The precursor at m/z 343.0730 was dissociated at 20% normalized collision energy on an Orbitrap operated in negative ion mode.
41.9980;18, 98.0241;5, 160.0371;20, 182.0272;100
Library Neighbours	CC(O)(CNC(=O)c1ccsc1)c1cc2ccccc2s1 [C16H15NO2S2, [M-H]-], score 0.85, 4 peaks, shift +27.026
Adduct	[M-H]-
Candidate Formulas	C15H15F3N2O2S (-1.0 ppm), C10H16ClF3N6S (+1.4 ppm), C13H22Cl2O6 (+2.7 ppm), C16H16F3O3P (+4.0 ppm); 55 CHNOPSFCl formulas within 5 ppm
Formula	C15H15F3N2O2S
Fragments	182.0272 C8H8NO2S-, 98.0241 C4H4NO2-, 41.9980 CNO-
Diagnostic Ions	41.9980 = cyanate
Smiles	CC(O)(CNC(=O)Nc1cccc(C(F)(F)F)c1)c1cccs1
